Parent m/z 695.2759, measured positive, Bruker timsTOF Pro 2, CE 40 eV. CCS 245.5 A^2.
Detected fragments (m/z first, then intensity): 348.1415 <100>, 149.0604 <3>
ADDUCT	[2M+H]+
NEUTRAL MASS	347.1333
FORMULA	C19H19F2NO3
PRECURSOR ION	C38H39F4N2O6+
SMILES	COCc1cccc(C(=O)N2CC(O)CC2c2cc(F)ccc2F)c1
